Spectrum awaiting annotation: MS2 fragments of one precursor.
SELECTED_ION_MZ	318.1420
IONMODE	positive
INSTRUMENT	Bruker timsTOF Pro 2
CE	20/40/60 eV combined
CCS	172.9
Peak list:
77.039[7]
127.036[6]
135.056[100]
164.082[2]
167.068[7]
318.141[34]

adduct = [M+H]+
formula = C17H17F2N3O
smiles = O=C(c1n[nH]c2c1CCC2)N1CCCC1c1ccc(F)c(F)c1
